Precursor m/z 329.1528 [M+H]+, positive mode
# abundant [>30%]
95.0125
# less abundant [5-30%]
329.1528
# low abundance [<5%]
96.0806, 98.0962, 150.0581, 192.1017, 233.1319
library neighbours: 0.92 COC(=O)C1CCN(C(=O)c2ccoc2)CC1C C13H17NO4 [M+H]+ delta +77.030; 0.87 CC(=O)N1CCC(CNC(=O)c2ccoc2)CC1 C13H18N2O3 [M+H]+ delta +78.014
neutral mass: 328.1457
candidate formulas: C15H24N2O4S (-0.5 ppm), C14H26ClFO5 (+0.7 ppm), C18H20F4O (+1.5 ppm), C12H22F2N2O6 (+2.8 ppm), C21H19F3 (+5.0 ppm); 25 CHNOPSFCl formulas within 5 ppm
formula: C15H24N2O4S
rdbe: 5
smiles: c1cocc1C(=O)N1CCC(CNS(=O)(=O)CCCC)CC1
instrument: Orbitrap ID-X
collision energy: 30% (normalized)
